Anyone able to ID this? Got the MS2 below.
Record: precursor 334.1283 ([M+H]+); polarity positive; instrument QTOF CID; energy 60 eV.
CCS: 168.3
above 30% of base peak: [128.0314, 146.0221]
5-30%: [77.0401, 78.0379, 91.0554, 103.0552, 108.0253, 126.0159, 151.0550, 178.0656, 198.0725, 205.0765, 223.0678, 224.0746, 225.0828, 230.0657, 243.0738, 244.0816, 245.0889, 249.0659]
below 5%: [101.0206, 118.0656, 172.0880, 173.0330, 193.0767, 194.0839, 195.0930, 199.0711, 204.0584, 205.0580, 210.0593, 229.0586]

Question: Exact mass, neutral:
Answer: 333.1201
Question: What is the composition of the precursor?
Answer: C16H15F3N5+
Question: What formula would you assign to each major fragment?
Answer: 249.0659 C13H8F3N2+; 245.0889 C14H11F2N2+; 225.0828 C14H10FN2+; 146.0221 C6H3F3N+; 128.0314 C6H4F2N+; 108.0253 C6H3FN+; 103.0552 C8H7+; 77.0401 C6H5+
Question: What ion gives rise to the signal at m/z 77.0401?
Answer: C6H5+
Question: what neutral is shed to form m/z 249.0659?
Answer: C3H7N3
Question: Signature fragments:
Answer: 91.0554 = benzyl/tropylium; 77.0401 = phenyl
Question: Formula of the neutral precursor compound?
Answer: C16H14F3N5
Question: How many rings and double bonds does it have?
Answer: 11
Question: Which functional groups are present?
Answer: aniline nitrogen; benzene ring; pyridine; trifluoromethyl
Question: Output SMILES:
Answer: FC(F)(F)c1cccnc1NCc1cccc(Cn2cncn2)c1
